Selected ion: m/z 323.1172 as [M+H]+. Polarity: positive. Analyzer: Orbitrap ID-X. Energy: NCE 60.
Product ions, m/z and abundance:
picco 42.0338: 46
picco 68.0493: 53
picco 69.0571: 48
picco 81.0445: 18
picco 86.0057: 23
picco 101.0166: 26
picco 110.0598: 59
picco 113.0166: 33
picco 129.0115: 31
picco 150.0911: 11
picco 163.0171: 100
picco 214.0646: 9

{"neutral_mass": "322.1100", "formula": "C14H18N4O3S", "rdbe": "8", "groups": "sulfonamide; pyridine; pyrrolidine; imidazole", "smiles": "Cc1ccc(OC2CCN(S(=O)(=O)c3cn(C)cn3)C2)nc1"}
